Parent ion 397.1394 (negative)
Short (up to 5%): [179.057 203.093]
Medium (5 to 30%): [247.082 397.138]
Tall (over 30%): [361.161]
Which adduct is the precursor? [M+Cl]-. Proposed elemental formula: C16H22N6O4. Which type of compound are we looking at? Amino acids, peptides, and analogues. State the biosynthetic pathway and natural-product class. Amino acids and Peptides / Small peptides. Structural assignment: NC(=O)C1CCCN1C(=O)C(Cc1cnc[nH]1)NC(=O)C1CCC(=O)N1. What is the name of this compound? protirelin. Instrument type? Orbitrap ID-X. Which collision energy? 15% (normalized).
